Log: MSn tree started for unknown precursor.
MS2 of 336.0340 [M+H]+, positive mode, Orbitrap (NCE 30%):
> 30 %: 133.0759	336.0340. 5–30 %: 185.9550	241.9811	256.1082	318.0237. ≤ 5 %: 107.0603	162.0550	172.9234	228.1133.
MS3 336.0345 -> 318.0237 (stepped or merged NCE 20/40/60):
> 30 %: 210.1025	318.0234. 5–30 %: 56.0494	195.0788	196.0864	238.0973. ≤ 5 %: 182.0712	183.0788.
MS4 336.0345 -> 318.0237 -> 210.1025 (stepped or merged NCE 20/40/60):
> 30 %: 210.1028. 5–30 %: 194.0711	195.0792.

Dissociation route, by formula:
C14H15BrN3O2+ -(H2O)-> C14H13BrN3O+ -(CHBrO)-> C13H12N3+
{"formula": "C14H14BrN3O2", "smiles": "CN(C(=O)c1ccc(Br)o1)C1CN(c2ccccn2)C1"}
